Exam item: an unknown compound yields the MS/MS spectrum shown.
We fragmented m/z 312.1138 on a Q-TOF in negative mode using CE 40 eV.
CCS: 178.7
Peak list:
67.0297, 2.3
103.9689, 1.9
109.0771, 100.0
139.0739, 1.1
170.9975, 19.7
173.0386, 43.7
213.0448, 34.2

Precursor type [M-H]-; M(neutral) = 312.1138 + 1.0073 = 313.1211 Da.
There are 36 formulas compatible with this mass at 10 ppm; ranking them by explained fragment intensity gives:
C12H19N5O3S +0.7 ppm, 100%
C14H20ClN3O3 +5.6 ppm, 100%
C13H20N3O4P +6.2 ppm, 100%
Fragment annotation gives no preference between C12H19N5O3S and C14H20ClN3O3; C12H19N5O3S is the formula (+0.7 ppm, RDBE 6).
Reading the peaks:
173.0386 C6H9N2O2S-, loss of C6H9N3O
109.0771 C6H9N2-, loss of C6H9N3O3S
Explained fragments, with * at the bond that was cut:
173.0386 *S(=O)(=O)c1cnn(C(C)C)c1
109.0771 *c1cnn(C(C)C)c1
We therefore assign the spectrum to CC(C)n1cc(S(=O)(=O)Nc2noc(C(C)(C)C)n2)cn1, a compound of formula C12H19N5O3S.
